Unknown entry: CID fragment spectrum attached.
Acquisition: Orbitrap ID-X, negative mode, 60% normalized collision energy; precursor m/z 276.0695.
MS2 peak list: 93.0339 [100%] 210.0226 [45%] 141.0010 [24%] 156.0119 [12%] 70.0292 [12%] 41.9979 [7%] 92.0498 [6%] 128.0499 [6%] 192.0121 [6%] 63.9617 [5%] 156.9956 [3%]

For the [M-H]- case the neutral comes to 276.0695 + 1.0073 = 277.0768 Da.
Exam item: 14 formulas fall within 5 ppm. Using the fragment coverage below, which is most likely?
C14H15NO3S -1.8 ppm, 100%
C8H16N5O2PS +2.0 ppm, 79%
C12H9F2N5O -2.7 ppm, 83%
C7H12FN7O2S +3.8 ppm, 79%
Anyone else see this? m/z 141.0010 fits C6H5O2S- from C14H15NO3S but nothing from C12H9F2N5O.
Selected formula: C14H15NO3S (error -1.8 ppm, RDBE 8).
The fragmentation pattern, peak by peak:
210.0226 C9H8NO3S-, loss of C5H6
156.0119 C6H6NO2S-, loss of C8H8O
141.0010 C6H5O2S-, loss of C8H9NO
93.0339 C6H5O-, loss of C8H9NO2S
92.0498 C6H6N-, loss of C8H8O3S
70.0292 C3H4NO-, loss of C11H10O2S
41.9979 CNO-, loss of C13H14O2S; cyanate
Observed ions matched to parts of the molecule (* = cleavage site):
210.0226 *CC(*)C(=O)NS(=O)(=O)c1ccccc1
156.0119 *NS(=O)(=O)c1ccccc1
141.0010 *S(=O)(=O)c1ccccc1
It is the C14H15NO3S compound drawn as O=C(NS(=O)(=O)c1ccccc1)C1CC2C=CC1C2.
